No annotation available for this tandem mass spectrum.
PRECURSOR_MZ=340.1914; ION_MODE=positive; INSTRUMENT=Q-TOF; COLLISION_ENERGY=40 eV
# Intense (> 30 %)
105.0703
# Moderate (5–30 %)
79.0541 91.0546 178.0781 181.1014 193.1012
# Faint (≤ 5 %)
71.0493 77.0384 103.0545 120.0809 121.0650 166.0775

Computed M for [M+H]+: 340.1914 - 1.0073 = 339.1841
Mass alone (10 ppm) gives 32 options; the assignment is C21H25NO3, error +2.0 ppm, RDBE 10.
Main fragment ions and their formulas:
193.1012 C15H13+, loss of C6H13NO3
181.1014 C14H13+, loss of C7H13NO3
178.0781 C14H10+, loss of C7H16NO3
105.0703 C8H9+, loss of C13H17NO3
91.0546 C7H7+, loss of C14H19NO3; benzyl/tropylium
79.0541 C6H7+, loss of C15H19NO3
77.0384 C6H5+, loss of C15H21NO3; phenyl
Fragment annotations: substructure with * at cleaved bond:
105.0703 *Cc1cccc(C*)c1
91.0546 *Cc1ccccc1
79.0541 *c1ccccc1
77.0384 *c1ccccc1
Annotated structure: N-({3-[(benzyloxy)methyl]phenyl}methyl)-2-(oxolan-2-yl)acetamide (C21H25NO3), O=C(CC1CCCO1)NCc1cccc(COCc2ccccc2)c1
